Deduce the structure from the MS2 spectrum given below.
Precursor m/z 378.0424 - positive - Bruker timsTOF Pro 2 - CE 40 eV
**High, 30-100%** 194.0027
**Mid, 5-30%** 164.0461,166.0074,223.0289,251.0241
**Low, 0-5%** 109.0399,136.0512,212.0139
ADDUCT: [M+H]+
FORMULA: C15H12ClN5O3S
NAME: N-(4-chlorophenyl)-2-[(7-hydroxy-6-methyl-4-oxo-3,4-dihydropteridin-2-yl)sulfanyl]acetamide
SMILES: Cc1nc2c(=O)[nH]c(SCC(=O)Nc3ccc(Cl)cc3)nc2nc1O
